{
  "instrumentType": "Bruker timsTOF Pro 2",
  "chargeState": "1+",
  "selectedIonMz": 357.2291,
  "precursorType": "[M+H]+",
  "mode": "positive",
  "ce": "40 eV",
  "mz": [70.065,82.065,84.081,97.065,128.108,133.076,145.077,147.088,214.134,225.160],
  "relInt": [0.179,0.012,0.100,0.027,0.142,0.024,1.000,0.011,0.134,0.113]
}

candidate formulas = C13H28N10S (-0.2 ppm), C20H28N4O2 (+1.7 ppm), C15H34FN2O4P (-6.2 ppm); 36 CHNOPSFCl formulas within 10 ppm
formula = C20H28N4O2
precursor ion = C20H29N4O2+
fragments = 225.160 C12H21N2O2+, 214.134 C13H16N3+, 145.077 C9H9N2+, 128.108 C7H14NO+, 70.065 C4H8N+
smiles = C(NC(=O)C1CCCN1Cc1nc2ccccc2n1C)C1CCOCC1
